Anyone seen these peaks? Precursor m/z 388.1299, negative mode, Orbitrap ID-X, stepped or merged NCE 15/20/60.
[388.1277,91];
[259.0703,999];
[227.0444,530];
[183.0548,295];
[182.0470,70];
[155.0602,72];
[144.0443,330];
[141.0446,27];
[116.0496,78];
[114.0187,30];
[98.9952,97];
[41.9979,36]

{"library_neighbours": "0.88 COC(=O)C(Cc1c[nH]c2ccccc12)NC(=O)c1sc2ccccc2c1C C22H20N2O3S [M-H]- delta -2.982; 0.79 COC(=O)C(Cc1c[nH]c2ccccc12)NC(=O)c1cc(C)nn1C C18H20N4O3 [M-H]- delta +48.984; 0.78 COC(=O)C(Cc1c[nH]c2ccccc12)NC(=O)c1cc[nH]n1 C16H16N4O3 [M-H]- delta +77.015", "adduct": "[M-H]-", "formula": "C22H19N3O4", "diagnostic_ions": "41.9979 = cyanate", "groups": "ester; amide; methoxy; benzene ring; pyridine; indole", "smiles": "COC(=O)C(Cc1c[nH]c2ccccc12)NC(=O)c1cc(=O)[nH]c2ccccc12"}
